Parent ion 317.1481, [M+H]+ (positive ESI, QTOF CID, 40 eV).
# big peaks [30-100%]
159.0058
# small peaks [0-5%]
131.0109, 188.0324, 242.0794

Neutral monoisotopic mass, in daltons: 316.1399. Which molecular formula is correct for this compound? C15H19F3N2O2. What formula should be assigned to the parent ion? C15H20F3N2O2+. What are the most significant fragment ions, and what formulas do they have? 242.0794 C12H11F3NO+; 188.0324 C8H5F3NO+; 159.0058 C7H2F3O+. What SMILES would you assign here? NCCCOC1CCN(C(=O)c2ccc(F)c(F)c2F)CC1. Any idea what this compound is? 3-{[1-(2,3,4-trifluorobenzoyl)piperidin-4-yl]oxy}propan-1-amine.
